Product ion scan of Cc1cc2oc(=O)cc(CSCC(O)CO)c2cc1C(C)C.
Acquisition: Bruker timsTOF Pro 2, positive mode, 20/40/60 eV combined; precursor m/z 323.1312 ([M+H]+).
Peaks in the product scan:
dominant: [305.1209, 263.0739, 145.0652, 323.1310, 219.0477, 201.0914, 287.1102]
intermediate: [216.1144, 129.0702, 174.0679, 115.0545]
Ion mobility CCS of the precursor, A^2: 177.3
